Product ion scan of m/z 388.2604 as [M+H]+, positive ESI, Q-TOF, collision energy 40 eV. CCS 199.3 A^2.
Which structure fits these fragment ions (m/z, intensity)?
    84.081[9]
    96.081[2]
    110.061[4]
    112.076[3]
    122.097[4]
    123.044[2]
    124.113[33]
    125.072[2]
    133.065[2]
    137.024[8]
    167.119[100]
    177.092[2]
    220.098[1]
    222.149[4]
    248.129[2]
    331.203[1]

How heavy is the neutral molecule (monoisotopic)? 387.2522. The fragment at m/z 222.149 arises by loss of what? C9H14N2O. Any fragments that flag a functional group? 84.081 = tetrahydropyridinium (piperidine type). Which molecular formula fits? C22H33N3O3. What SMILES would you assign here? CCOc1ccccc1OC1CCN(C(=O)NC2CCN(C3CC3)CC2)CC1.
